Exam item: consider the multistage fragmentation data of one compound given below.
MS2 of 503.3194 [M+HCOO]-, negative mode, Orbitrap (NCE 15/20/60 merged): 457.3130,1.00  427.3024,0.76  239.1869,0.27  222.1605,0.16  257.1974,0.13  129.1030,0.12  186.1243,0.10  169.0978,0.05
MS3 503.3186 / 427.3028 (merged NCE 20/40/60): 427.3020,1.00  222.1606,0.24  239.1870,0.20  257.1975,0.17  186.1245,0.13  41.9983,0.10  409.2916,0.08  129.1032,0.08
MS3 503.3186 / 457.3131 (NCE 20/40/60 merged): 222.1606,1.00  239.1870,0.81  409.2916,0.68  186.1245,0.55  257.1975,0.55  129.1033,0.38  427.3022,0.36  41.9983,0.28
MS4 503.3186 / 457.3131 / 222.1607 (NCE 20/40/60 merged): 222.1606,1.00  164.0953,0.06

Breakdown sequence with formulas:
C22H43N6O7-, minus C2H4O3 gives C20H39N6O4-
C22H43N6O7-, minus CH2O2 gives C21H41N6O5-, minus C9H21N3O4 gives C12H20N3O-
formula: C21H42N6O5
name: LSKL, Inhibitor of Thrombospondin (TSP-1)
smiles: CC(C)CC(N)C(=O)NC(CO)C(=O)NC(CCCCN)C(=O)NC(CC(C)C)C(N)=O
